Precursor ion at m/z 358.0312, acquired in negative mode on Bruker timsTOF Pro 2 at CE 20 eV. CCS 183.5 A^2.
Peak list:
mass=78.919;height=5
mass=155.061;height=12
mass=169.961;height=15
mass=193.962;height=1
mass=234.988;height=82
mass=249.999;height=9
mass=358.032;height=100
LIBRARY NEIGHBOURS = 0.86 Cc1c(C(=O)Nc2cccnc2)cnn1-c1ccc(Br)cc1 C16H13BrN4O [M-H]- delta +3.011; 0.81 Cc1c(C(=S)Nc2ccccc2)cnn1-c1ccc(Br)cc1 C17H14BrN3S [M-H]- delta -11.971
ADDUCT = [M-H]-
NEUTRAL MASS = 359.0382
FORMULA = C15H14BrN5O
PRECURSOR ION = C15H13BrN5O-
DIAGNOSTIC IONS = 78.919 = bromide
SMILES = Cc1c(C(=O)Nc2cnn(C)c2)cnn1-c1cccc(Br)c1
